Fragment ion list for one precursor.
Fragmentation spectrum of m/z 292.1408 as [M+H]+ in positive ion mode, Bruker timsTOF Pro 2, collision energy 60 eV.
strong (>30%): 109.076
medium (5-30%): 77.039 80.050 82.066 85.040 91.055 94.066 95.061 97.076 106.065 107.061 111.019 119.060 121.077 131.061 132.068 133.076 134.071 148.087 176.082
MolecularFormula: C13H17N5O3. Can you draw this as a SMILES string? Cc1c(C2OCCC2NC(=O)Nc2ccon2)cnn1C.
